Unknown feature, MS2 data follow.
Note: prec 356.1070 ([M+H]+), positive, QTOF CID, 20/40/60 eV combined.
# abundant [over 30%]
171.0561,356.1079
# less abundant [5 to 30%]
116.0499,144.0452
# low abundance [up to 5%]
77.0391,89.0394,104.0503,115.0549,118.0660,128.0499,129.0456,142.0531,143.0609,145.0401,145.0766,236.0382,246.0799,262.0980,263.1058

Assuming [M+H]+, what neutral mass results? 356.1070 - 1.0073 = 355.0997 Da.
Taking C18H17N3O3S from the 95 candidates at 10 ppm (+1.9 ppm error, RDBE 12).
Consistent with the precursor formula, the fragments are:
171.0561 C10H7N2O+, loss of C8H11NO2S
145.0766 C9H9N2+, loss of C9H9NO3S
77.0391 C6H5+, loss of C12H13N3O3S; phenyl
Substructure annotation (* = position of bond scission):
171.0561 *C(=O)c1cnn(-c2ccccc2)c1
145.0766 *c1cnn(-c2ccccc2)c1
77.0391 *c1ccccc1
Assigned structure CCS(=O)(=O)c1ccc(NC(=O)c2cnn(-c3ccccc3)c2)cc1; molecular formula C18H17N3O3S.
